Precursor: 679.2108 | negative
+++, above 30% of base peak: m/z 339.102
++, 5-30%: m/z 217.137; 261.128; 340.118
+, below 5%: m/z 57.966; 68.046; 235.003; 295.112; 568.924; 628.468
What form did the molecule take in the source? [2M-H]-. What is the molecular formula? C15H20N2O5S. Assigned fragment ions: 339.102 C15H19N2O5S-; 295.112 C14H19N2O3S-. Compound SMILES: Cc1cc(NC(=O)C2CCN(S(C)(=O)=O)CC2)ccc1C(=O)O. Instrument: Bruker timsTOF Pro 2. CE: stepped 20/40/60 eV. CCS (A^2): 260.0.
